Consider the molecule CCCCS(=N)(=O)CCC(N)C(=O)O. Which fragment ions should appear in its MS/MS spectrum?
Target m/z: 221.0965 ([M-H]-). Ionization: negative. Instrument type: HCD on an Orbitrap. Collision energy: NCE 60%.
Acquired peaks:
61.970 | 100,
78.973 | 21,
77.965 | 13,
63.962 | 7,
79.957 | 4,
62.978 | 3,
63.986 | 3
